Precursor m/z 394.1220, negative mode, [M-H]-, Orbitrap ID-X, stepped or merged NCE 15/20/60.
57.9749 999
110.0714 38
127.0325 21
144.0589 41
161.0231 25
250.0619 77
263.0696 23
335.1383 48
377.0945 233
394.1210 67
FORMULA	C21H21N3O3S
FRAGMENTS	377.0945 C21H17N2O3S-; 335.1383 C20H19N2O3-; 144.0589 C5H10N3S-; 57.9749 CNS-
SMILES	c1cccc2oc(=O)c(C(CC(CC)=NNC(N)=S)c3ccccc3)c(O)c12
NAME	3-{3-[(aminocarbothioyl)hydrazono]-1-phenylpentyl}-4-hydroxy-2H-chromen-2-one
